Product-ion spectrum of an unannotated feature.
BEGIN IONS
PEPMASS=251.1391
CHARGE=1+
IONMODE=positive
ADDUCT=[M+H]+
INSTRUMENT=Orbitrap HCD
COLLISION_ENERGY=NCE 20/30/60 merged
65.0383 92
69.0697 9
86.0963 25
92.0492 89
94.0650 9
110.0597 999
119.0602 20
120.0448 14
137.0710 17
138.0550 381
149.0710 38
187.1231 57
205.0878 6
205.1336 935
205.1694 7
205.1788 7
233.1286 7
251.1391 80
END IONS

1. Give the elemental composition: C13H18N2O3
2. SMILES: Cc1cccnc1C(=O)NC(CC(C)C)C(=O)O
